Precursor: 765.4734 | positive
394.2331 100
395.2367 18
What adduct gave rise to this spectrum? [2M+Na]+. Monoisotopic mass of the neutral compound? 371.2434. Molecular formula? C19H29N7O. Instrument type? Bruker timsTOF Pro 2. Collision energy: 40 eV. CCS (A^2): 268.6.
